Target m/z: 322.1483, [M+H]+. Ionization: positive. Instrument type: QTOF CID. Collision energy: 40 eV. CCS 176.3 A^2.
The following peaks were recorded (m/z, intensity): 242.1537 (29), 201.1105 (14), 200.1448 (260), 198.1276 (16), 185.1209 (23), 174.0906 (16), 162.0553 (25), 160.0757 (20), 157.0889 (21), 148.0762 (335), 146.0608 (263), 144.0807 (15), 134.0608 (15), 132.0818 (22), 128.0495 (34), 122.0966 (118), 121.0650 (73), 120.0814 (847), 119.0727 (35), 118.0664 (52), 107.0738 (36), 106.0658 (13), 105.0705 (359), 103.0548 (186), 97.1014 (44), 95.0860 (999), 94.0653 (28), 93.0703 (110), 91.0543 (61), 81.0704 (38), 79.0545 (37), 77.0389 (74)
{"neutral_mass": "321.1399", "fragments": "200.1448 C14H18N+, 148.0762 C9H10NO+, 146.0608 C9H8NO+, 122.0966 C8H12N+, 120.0814 C8H10N+, 105.0705 C8H9+, 103.0548 C8H7+, 95.0860 C7H11+", "diagnostic_ions": "91.0543 = benzyl/tropylium, 77.0389 = phenyl", "formula": "C17H23NO3S", "groups": "amide, benzene ring", "smiles": "Cc1c(CS(C)(=O)=O)cccc1NC(=O)CC1=CCCCC1"}
